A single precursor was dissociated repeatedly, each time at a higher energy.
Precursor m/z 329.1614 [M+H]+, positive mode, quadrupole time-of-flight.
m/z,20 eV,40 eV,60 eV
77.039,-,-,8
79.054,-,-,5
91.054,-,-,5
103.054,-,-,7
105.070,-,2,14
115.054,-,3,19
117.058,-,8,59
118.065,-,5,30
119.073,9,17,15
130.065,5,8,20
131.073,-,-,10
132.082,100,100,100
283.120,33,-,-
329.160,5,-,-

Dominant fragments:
283.120 C15H15N4O2+, 132.082 C9H10N+, 130.065 C9H8N+, 119.073 C8H9N+, 118.065 C8H8N+, 117.058 C8H7N+, 115.054 C9H7+, 105.070 C8H9+
What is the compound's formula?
C17H20N4O3
Deduced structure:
O=C(CN1CCc2ccccc21)Nc1c(C(=O)OCC)cnn1C
